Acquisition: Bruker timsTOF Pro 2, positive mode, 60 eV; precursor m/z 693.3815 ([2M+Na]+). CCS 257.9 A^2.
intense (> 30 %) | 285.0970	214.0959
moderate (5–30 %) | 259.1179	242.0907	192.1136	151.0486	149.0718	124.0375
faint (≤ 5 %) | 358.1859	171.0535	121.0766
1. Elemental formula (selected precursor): C32H50N10NaO6+
2. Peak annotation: 285.0970 C12H14N4NaO3+, 242.0907 C11H13N3NaO2+, 214.0959 C10H13N3NaO+, 192.1136 C10H14N3O+, 149.0718 C8H9N2O+
3. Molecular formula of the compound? C16H25N5O3
4. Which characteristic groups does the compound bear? amide; imide; tertiary amine; urea; pyridine
5. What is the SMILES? Cc1cccc(NC(=O)CN(C)CC(=O)NC(=O)NC(C)(C)C)n1
